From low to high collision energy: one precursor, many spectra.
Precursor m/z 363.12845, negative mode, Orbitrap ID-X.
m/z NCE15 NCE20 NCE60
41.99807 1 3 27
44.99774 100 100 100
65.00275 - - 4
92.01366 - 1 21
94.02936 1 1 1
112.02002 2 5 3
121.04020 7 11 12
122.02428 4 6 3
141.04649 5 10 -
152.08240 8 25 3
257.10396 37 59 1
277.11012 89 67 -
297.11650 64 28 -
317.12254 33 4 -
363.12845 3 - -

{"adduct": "[M+HCOO]-", "fragments": "317.12254 C13H16F3N4O2-; 297.11650 C13H15F2N4O2-; 277.11012 C13H14FN4O2-; 257.10396 C13H13N4O2-; 152.08240 C7H10N3O-; 121.04020 C6H5N2O-; 92.01366 C5H2NO-; 41.99807 CNO-", "formula": "C13H17F3N4O2", "smiles": "CC(C(=O)N1CC(C(N)=O)C(C(F)(F)F)C1)c1cnn(C)c1"}
